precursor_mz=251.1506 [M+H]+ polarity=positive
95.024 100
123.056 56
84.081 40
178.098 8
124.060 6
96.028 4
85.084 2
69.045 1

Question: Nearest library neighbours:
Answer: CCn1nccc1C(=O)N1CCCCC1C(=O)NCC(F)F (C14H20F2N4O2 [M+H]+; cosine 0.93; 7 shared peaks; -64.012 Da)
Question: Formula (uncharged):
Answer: C12H18N4O2
Question: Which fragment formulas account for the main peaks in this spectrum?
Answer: 178.098 C9H12N3O+; 123.056 C6H7N2O+; 95.024 C4H3N2O+; 84.081 C5H10N+
Question: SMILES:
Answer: CCn1nccc1C(=O)N1CCCCC1C(N)=O
Question: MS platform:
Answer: Bruker timsTOF Pro 2
Question: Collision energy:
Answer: 40 eV
Question: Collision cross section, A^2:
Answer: 155.6
